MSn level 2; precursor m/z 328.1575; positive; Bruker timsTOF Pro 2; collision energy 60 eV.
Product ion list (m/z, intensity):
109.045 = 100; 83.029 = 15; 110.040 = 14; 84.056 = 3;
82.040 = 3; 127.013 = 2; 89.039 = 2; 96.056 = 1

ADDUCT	[M+H]+
FORMULA	C17H18FN5O
SMILES	O=C(NCCn1cccc1)Nc1ccnn1Cc1ccc(F)cc1
NAME	3-{1-[(4-fluorophenyl)methyl]-1H-pyrazol-5-yl}-1-[2-(1H-pyrrol-1-yl)ethyl]urea
